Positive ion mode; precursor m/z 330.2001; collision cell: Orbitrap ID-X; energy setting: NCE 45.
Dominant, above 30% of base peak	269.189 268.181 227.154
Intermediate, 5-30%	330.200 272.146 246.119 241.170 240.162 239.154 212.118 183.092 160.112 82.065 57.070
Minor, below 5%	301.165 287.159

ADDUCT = [M+H]+
NEUTRAL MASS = 329.1926
PRECURSOR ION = C19H28N3S+
FRAGMENTS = 272.146 C17H22NS+; 269.189 C17H23N3+; 268.181 C17H22N3+; 241.170 C16H21N2+; 240.162 C16H20N2+; 227.154 C15H19N2+; 212.118 C13H14N3+; 183.092 C12H11N2+
DIAGNOSTIC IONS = 57.070 = butyl cation
FORMULA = C19H27N3S
RDBE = 8
GROUPS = secondary amine, thioether, benzene ring, piperidine
SMILES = CCSC1=NC2(CCNCC2)N=C1c1ccc(C(C)(C)C)cc1
